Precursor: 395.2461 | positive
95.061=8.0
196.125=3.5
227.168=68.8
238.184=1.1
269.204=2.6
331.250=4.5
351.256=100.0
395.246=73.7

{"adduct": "[M+H]+", "neutral_mass": "394.2380", "formula": "C20H31FN4O3", "fragments": "351.256 C19H32FN4O+; 227.168 C11H20FN4+; 196.125 C10H15FN3+; 95.061 C5H7N2+", "groups": "carboxylic acid, amide, tertiary amine, pyrrolidine, imidazole", "smiles": "CN(CC1CC(F)CN1Cc1nccn1C)C(=O)C1(C(=O)O)CCCCCC1", "instrument": "Bruker timsTOF Pro 2", "collision_energy": "20 eV", "ccs": "188.8"}
